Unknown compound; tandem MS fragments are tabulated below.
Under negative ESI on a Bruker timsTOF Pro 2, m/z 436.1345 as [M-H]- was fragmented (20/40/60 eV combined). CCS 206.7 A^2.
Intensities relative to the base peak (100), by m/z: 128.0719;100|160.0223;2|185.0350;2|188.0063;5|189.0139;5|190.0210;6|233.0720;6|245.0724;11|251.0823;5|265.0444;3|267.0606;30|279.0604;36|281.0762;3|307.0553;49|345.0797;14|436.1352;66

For [M-H]- the neutral molecule weighs 436.1345 + 1.0073 = 437.1418.
Mass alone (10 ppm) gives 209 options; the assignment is C23H23N3O4S, error +1.9 ppm, RDBE 14.
Consistent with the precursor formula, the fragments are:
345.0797 C16H15N3O4S-, loss of C7H7
307.0553 C17H11N2O2S-, loss of C6H11NO2
279.0604 C16H11N2OS-, loss of C7H11NO3
267.0606 C15H11N2OS-, loss of C8H11NO3
128.0719 C6H10NO2-, loss of C17H12N2O2S
Output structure O=C(O)C1CCN(C(=O)CSc2nc3ccccc3c(=O)n2Cc2ccccc2)CC1, formula C23H23N3O4S.
